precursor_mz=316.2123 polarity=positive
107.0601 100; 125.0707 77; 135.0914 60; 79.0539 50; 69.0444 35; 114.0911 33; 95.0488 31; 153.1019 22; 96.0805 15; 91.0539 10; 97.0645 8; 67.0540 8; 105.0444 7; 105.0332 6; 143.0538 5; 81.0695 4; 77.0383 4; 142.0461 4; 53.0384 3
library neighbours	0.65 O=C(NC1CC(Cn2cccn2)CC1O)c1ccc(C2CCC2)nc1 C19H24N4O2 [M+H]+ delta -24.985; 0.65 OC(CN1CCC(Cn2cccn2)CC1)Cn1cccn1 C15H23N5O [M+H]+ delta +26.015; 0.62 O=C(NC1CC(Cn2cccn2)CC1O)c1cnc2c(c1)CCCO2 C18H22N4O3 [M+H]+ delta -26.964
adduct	[M+H]+
candidate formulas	C12H25F4N5 (+1.3 ppm), C17H33NS2 (-1.3 ppm), C16H29NO5 (+1.4 ppm), C17H25N5O (-2.8 ppm); 5 CHNOPSFCl formulas within 5 ppm
formula	C17H25N5O
precursor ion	C17H26N5O+
smiles	OC1CC(Cn2cccn2)CC1NCc1cc(C2CCC2)[nH]n1
name	rac-(1R,2R)-2-{[(5-cyclobutyl-1H-pyrazol-3-yl)methyl]amino}-4-[(1H-pyrazol-1-yl)methyl]cyclopentan-1-ol
instrument	Orbitrap ID-X
collision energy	NCE 60
